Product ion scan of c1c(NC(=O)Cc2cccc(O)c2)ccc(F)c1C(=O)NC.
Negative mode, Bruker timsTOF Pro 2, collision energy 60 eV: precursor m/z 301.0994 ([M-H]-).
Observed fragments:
+ [<5%]: 65.0398, 67.0198, 77.0396, 65.0421
++ [5-30%]: 79.0558, 106.0433
+++ [>30%]: 107.0511
CCS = 162.4
